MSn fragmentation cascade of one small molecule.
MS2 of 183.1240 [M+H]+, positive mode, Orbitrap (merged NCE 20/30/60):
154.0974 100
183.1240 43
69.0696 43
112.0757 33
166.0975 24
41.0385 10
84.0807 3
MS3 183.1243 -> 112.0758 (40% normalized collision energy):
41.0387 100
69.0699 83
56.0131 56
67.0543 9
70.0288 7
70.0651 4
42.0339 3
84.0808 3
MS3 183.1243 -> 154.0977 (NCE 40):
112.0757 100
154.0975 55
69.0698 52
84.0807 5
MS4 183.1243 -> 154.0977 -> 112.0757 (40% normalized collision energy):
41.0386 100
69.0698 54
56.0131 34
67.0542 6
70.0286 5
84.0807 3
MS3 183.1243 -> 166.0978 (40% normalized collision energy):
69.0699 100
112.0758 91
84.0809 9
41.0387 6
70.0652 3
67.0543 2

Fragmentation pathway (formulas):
C8H15N4O+ -(CH3N)-> C7H12N3O+ -(CH2N2)-> C6H10NO+
C8H15N4O+ -(H3N)-> C8H12N3O+
formula	C8H14N4O
smiles	NCc1nnc(N2CCCCC2)o1
